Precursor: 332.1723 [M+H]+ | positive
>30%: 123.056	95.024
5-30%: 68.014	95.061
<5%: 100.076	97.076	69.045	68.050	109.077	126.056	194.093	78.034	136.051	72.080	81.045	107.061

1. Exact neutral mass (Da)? 331.1644
2. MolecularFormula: C16H21N5O3
3. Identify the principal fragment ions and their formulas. 123.056 C6H7N2O+; 100.076 C5H10NO+; 95.061 C5H7N2+; 95.024 C4H3N2O+; 68.014 C3H2NO+
4. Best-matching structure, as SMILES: CCn1ccnc1C(=O)N1CC(C)OC(c2nc(C3CC3)no2)C1
5. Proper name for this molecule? (2R,6R)-2-(3-cyclopropyl-1,2,4-oxadiazol-5-yl)-4-(1-ethyl-1H-imidazole-2-carbonyl)-6-methylmorpholine
6. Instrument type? Bruker timsTOF Pro 2
7. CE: 60 eV
8. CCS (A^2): 173.8
